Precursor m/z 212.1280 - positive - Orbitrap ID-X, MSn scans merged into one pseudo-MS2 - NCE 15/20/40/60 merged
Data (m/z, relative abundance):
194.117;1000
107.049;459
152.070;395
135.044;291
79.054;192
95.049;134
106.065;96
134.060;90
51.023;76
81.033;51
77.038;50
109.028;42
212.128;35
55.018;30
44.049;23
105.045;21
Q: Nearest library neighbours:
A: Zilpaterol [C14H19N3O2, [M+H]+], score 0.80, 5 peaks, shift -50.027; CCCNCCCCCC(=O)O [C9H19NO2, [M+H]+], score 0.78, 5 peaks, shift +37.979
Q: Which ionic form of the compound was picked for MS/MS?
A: [M+H]+
Q: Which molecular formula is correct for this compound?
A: C11H17NO3
Q: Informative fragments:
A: 77.038 = phenyl
Q: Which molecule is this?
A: Isoproterenol
Q: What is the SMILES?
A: CC(C)NCC(O)c1ccc(O)c(O)c1
